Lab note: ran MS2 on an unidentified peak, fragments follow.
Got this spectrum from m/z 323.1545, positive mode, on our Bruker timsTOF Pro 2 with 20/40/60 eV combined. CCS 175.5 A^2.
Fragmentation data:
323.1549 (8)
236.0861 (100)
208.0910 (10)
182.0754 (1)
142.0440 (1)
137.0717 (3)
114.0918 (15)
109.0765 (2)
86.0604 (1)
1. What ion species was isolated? [M+H]+
2. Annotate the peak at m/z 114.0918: C6H12NO+
3. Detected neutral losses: C4H9NO (morpholine) to 236.0861
4. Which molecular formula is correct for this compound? C15H22N4O2S
5. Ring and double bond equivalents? 7
6. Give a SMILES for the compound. CC(Sc1nnc(C2CC2)n1C1CC1)C(=O)N1CCOCC1
7. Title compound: 2-[(4,5-dicyclopropyl-4H-1,2,4-triazol-3-yl)sulfanyl]-1-(morpholin-4-yl)propan-1-one
